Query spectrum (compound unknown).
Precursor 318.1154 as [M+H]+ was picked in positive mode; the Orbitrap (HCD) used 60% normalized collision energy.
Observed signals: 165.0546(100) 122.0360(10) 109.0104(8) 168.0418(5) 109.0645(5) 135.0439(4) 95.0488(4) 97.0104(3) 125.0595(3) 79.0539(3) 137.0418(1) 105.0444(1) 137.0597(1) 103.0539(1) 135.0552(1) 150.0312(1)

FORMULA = C17H19NO3S
GROUPS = amide, methoxy, benzene ring, thiophene
SMILES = COc1ccc(C(=O)NCC2(c3ccsc3)CC2)c(OC)c1
